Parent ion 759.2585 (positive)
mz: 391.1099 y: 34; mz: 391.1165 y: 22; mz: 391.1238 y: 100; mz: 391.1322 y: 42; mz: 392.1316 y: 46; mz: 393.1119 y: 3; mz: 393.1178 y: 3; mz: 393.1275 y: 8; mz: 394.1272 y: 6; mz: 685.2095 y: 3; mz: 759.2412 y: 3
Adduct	[2M+Na]+
Formula	C16H24N4O2S2
Precursor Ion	C32H48N8NaO4S4+
Instrument	Bruker timsTOF Pro 2
Collision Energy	20 eV
Ccs	277.3
